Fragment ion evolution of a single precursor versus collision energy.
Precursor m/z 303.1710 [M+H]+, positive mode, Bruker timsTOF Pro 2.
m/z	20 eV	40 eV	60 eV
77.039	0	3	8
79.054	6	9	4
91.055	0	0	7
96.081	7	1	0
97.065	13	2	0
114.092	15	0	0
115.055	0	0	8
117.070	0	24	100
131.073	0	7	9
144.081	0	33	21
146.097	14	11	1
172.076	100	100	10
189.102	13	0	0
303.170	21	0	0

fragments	189.102 C11H13N2O+; 172.076 C11H10NO+; 146.097 C10H12N+; 144.081 C10H10N+; 114.092 C6H12NO+; 97.065 C6H9O+
formula	C17H22N2O3
smiles	Cc1ccc2[nH]c(C(=O)NC3CC(CO)(CO)C3)cc2c1C
